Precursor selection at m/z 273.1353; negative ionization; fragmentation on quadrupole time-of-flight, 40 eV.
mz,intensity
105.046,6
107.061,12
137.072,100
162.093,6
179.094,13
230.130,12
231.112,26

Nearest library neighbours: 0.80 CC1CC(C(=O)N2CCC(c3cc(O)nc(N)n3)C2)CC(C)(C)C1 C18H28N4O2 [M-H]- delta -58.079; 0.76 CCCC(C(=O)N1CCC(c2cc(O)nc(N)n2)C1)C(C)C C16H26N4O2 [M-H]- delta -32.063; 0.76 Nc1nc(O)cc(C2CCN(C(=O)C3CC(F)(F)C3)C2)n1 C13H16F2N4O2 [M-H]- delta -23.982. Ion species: [M-H]-. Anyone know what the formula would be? C14H18N4O2. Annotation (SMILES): C1(c2cc(O)nc(N)n2)CCN(C(=O)C2CC=CC2)C1.
